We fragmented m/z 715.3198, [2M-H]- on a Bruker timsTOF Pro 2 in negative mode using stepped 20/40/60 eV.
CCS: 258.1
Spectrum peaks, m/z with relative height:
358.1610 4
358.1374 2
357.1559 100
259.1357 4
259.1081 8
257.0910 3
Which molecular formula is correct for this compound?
C18H22N4O4
Give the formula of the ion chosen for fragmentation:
C36H43N8O8-
In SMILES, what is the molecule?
CN(C(=O)c1cc(C2CC2)[nH]c(=O)c1)C1COCC1Oc1cnn(C)c1
